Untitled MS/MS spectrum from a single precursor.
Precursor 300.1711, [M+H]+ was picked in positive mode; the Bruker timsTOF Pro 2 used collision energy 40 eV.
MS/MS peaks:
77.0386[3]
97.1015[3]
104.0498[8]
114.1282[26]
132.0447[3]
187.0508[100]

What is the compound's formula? C17H21N3O2
What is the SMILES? n1(-c2ccccc2)cc(O)c(C(=O)N2C(C)CCC2CC)n1
Record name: 3-(2-ethyl-5-methylpyrrolidine-1-carbonyl)-1-phenyl-1H-pyrazol-4-ol
